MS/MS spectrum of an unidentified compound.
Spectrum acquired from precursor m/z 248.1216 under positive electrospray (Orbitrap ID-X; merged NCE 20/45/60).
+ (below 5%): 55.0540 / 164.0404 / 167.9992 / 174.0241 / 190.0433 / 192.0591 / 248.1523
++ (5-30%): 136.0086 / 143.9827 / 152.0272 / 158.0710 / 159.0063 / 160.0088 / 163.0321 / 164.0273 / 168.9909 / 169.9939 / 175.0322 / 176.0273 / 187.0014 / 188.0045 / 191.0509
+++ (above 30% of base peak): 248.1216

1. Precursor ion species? [M+H-H2O]+
2. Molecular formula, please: C13H19N3OS
3. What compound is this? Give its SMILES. CC(C)(C)CC(O)CNc1ncnc2ccsc12
